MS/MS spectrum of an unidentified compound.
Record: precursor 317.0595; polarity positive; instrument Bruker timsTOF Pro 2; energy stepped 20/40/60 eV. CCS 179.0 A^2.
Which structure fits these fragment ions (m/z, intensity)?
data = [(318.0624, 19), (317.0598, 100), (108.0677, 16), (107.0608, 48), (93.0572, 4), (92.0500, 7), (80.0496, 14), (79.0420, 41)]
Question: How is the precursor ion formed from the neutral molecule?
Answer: [M+H]+
Question: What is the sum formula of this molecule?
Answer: C15H12N2O4S
Question: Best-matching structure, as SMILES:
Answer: O=c1ccc2cc(S(=O)(=O)NCc3cccnc3)ccc2o1
